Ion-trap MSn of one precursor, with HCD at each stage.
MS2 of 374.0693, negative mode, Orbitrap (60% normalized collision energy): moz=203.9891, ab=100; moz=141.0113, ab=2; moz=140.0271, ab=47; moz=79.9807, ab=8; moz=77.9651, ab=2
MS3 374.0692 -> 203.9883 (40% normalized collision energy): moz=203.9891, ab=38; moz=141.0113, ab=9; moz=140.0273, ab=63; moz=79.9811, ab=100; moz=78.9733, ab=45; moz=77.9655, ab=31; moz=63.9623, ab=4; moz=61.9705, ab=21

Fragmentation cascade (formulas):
C13H17ClN5O4S- -(C6H10N4O2)-> C7H7ClNO2S-
By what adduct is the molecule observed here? [M+HCOO]-
So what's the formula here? C12H16ClN5O2S
Suggested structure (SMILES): CN(C)c1n[nH]c(CNS(=O)(=O)c2ccc(Cl)c(C)c2)n1
